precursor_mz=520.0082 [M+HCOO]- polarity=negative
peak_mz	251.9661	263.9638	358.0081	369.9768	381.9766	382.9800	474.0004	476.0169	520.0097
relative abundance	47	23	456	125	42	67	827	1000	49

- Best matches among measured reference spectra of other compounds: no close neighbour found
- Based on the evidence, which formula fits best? C21H18BrNO5S
- Identify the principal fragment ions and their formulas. 476.0169 C21H19BrNO5S-; 474.0004 C21H17BrNO5S-; 358.0081 C17H13BrNO3-
- Losses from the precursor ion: CH2O2 (formic acid from the adduct) to 474.0004
- SMILES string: c1(C(=O)N(Cc2cccc(Br)c2)C2CCS(=O)(=O)C2)cc2ccccc2oc1=O
- Any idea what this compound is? N-[(3-bromophenyl)methyl]-N-(1,1-dioxo-1lambda6-thiolan-3-yl)-2-oxo-2H-chromene-3-carboxamide
- Instrument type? Bruker timsTOF Pro 2
- CE: 20 eV
- CCS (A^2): 208.3
